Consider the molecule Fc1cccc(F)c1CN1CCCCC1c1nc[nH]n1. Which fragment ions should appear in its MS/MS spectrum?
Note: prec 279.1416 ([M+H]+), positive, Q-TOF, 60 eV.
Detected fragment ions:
m/z | intensity
101.0201 | 7
107.0296 | 5
127.0358 | 100
CCS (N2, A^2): 156.4
